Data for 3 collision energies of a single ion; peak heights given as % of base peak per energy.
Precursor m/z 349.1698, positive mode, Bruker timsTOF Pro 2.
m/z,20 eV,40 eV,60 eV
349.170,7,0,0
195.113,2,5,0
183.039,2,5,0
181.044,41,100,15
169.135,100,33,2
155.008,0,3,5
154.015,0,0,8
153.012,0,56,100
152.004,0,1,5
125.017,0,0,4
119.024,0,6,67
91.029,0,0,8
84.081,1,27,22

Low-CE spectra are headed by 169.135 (C9H17N2O+); high-CE spectra are headed by 153.012 (C6H5N2OS+).
adduct	[M+H]+
formula	C17H24N4O2S
smiles	CCSc1ccc(NC(=O)N2CCCC(N3CCCC3=O)C2)cn1
name	N-[6-(ethylsulfanyl)pyridin-3-yl]-3-(2-oxopyrrolidin-1-yl)piperidine-1-carboxamide
